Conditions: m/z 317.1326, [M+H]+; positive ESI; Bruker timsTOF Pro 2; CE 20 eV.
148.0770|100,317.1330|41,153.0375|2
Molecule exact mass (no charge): 316.1245. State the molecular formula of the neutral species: C17H20N2O2S. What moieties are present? amide, pyridine, thiophene. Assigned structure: C1Cc2[nH]c(=O)ccc2C(NC(=O)CCCc2cccs2)C1. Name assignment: N-(2-oxo-1,2,5,6,7,8-hexahydroquinolin-5-yl)-4-(thiophen-2-yl)butanamide.
